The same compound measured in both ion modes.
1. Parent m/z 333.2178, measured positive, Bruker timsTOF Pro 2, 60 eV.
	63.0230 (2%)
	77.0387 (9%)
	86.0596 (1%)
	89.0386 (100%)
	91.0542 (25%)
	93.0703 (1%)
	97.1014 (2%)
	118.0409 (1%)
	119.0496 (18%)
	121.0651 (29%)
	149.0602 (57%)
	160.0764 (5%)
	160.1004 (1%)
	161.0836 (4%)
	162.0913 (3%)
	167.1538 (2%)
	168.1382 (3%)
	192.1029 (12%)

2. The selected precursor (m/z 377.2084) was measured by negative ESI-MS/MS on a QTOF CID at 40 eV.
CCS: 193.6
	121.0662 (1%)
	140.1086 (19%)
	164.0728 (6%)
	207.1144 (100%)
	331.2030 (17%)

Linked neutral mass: 332.2105 from 333.2178 as [M+H]+, 332.2102 from 377.2084 as [M+HCOO]-
FORMULA	C19H28N2O3
FRAGMENTS	from the [M+H]+ precursor, 149.0602 C9H9O2+, 121.0651 C8H9O+, 119.0496 C8H7O+, 91.0542 C7H7+, 89.0386 C7H5+
SMILES	COCc1cccc(C(=O)NCCNC(=O)CC2CCCCC2)c1
